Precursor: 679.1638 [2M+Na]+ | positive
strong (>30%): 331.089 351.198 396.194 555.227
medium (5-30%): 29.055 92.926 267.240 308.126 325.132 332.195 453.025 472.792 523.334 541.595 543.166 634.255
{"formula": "C17H16N2O3S", "groups": "sulfone, benzene ring", "smiles": "Cc1ccc(-c2noc(CS(=O)(=O)Cc3ccccc3)n2)cc1", "name": "3-(4-methylphenyl)-5-(phenylmethanesulfonylmethyl)-1,2,4-oxadiazole", "instrument": "Bruker timsTOF Pro 2", "collision_energy": "20 eV", "ccs": "255.2"}
